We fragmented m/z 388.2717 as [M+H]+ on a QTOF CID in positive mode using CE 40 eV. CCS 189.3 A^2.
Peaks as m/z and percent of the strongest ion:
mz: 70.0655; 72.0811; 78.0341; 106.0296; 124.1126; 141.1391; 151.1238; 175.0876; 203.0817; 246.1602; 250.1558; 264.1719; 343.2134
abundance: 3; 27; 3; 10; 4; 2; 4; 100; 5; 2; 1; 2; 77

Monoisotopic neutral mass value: 387.2634. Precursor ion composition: C21H34N5O2+. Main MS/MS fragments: 343.2134 C19H27N4O2+, 175.0876 C10H11N2O+, 72.0811 C4H10N+. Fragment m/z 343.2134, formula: C19H27N4O2+. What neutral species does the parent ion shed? C2H7N (dimethylamine or ethylamine) to 343.2134. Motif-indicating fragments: 70.0655 = pyrrolinium (proline/pyrrolidine immonium). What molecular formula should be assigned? C21H33N5O2. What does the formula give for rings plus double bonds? 8. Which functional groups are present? amide, tertiary amine, pyridine, piperidine, pyrrolidine. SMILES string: CN(C)CCN1CCC(CNC(=O)C2CCCN2C(=O)c2ccccn2)CC1.
